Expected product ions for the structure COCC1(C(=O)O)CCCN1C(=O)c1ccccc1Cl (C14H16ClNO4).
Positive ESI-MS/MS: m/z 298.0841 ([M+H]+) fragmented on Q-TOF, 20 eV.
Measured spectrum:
114.092	20	C6H12NO+
138.995	86	C7H4ClO+
252.080	61	C13H15ClNO2+
266.059	100	C13H13ClNO3+
298.085	10	C14H17ClNO4+
